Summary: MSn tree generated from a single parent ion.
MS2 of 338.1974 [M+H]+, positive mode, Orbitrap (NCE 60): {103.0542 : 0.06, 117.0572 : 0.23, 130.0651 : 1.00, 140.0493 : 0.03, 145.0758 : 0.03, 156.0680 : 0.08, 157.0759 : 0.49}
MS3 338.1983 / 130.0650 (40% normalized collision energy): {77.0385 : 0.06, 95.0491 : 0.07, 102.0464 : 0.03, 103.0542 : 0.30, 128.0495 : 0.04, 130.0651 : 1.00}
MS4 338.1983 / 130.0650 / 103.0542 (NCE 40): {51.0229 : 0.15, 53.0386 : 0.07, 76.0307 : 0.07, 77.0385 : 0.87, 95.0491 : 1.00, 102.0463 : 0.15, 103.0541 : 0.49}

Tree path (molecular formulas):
C19H24N5O+, minus C10H16N4O gives C9H8N+, minus CHN gives C8H7+
State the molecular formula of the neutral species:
C19H23N5O
Structural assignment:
OC1CC(Cn2cccn2)CC1NCc1ccnn1-c1ccccc1
So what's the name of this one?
rac-(1R,2R)-2-{[(1-phenyl-1H-pyrazol-5-yl)methyl]amino}-4-[(1H-pyrazol-1-yl)methyl]cyclopentan-1-ol
